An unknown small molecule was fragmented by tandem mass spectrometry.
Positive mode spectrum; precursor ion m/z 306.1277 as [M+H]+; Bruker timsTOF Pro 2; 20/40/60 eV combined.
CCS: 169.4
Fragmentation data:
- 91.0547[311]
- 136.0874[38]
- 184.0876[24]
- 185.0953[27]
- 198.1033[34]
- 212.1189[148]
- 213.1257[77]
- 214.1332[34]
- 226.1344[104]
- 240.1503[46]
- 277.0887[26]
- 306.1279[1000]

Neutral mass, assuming [M+H]+: 306.1277 - 1.0073 = 305.1204 Da.
Neutral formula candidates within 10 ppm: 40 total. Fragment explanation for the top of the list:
C15H19N3O2S +2.1 ppm, 100%
C17H20ClNO2 +7.1 ppm, 96%
C10H17F2N7S -9.8 ppm, 97%
Best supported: C15H19N3O2S, mass error +2.1 ppm, RDBE 8.
Fragments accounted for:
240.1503 C15H18N3+, loss of H2O2S
226.1344 C14H16N3+, loss of CH4O2S
212.1189 C13H14N3+, loss of C2H6O2S
136.0874 C7H10N3+, loss of C8H10O2S
91.0547 C7H7+, loss of C8H13N3O2S; benzyl/tropylium
The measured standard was 3-(1-phenylpropyl)-5H,6H,8H,9H-7lambda6-[1,2,4]triazolo[4,3-d][1,4]thiazepine-7,7-dione (C15H19N3O2S), SMILES CCC(c1ccccc1)c1nnc2n1CCS(=O)(=O)CC2.
